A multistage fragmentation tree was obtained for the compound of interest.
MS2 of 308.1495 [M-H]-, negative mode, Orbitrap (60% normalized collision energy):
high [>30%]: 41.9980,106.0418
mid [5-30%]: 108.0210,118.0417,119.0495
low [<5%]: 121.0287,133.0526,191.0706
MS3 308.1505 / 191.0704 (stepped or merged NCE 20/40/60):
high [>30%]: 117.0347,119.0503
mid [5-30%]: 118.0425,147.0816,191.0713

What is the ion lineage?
C16H22NO5-, minus C5H11NO2 gives C11H11O3-
Which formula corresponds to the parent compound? C16H23NO5
Report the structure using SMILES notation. c1(CC(NC(=O)OC(C)(C)C)C(=O)O)ccc(OCC)cc1
